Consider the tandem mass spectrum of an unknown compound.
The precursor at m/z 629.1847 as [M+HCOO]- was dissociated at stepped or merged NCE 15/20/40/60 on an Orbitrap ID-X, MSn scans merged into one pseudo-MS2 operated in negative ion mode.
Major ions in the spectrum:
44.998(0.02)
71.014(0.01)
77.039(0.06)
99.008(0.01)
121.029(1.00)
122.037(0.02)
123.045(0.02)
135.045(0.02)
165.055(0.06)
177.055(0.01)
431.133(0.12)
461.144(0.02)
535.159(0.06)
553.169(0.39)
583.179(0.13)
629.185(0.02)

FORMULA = C30H32O12
SMILES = CC12CC3(O)OC(O1)C1(COC(=O)c4ccccc4)C3CC21OC1OC(COC(=O)c2ccccc2)C(O)C(O)C1O
NAME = Benzoylpaeoniflorin
MAIN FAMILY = Paeoniaceae
